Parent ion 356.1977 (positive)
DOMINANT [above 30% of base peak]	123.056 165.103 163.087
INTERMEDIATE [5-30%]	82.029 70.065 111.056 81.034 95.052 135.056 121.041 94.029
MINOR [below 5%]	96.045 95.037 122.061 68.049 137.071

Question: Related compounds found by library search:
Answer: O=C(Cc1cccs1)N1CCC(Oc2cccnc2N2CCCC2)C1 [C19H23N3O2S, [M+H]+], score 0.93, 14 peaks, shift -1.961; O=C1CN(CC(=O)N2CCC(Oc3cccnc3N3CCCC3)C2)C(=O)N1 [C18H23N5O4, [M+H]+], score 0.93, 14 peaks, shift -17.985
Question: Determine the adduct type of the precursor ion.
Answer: [M+H]+
Question: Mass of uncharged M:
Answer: 355.1896
Question: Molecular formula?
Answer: C20H25N3O3
Question: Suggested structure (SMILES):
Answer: O=C(CCc1ccoc1)N1CCC(Oc2cccnc2N2CCCC2)C1
Question: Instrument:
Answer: Bruker timsTOF Pro 2
Question: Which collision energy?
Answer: 60 eV
Question: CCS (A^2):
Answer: 177.6
